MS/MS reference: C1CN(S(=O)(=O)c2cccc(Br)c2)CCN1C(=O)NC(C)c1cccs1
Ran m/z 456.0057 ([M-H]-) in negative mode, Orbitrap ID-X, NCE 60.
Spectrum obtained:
strong (>30%): 78.918 [Br-]
medium (5-30%): 218.911 [C6H4BrO2S-] 233.922 [C6H5BrNO2S-]
weak (<5%): 64.970 [HO2S-] 302.980 [C10H12BrN2O2S-]
